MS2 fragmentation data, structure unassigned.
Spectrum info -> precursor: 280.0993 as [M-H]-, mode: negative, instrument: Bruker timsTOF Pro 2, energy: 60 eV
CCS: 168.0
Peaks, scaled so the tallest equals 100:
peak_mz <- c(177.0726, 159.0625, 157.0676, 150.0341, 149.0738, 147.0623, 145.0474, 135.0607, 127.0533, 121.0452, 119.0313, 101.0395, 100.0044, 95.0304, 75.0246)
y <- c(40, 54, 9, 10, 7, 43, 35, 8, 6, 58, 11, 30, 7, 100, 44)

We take [M-H]-, so the intact neutral weighs 280.0993 + 1.0073 = 281.1066 Da.
Of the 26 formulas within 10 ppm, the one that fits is C14H16FNO4 (+0.9 ppm, RDBE 7).
Identify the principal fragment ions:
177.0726 C11H10FO-, loss of C3H5NO3
159.0625 C11H8F-, loss of C3H7NO4
147.0623 C10H8F-, loss of C4H7NO4
145.0474 C10H6F-, loss of C4H9NO4
135.0607 C9H8F-, loss of C5H7NO4
121.0452 C8H6F-, loss of C6H9NO4
119.0313 C8H4F-, loss of C6H11NO4
101.0395 C8H5-, loss of C6H10FNO4
95.0304 C6H4F-, loss of C8H11NO4
Each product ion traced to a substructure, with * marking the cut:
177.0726 *C1(c2cccc(F)c2)CCOCC1
95.0304 *c1cccc(F)c1
Name: 2-{[4-(3-fluorophenyl)oxan-4-yl]formamido}acetic acid; Formula: C14H16FNO4; SMILES: O=C(O)CNC(=O)C1(c2cccc(F)c2)CCOCC1
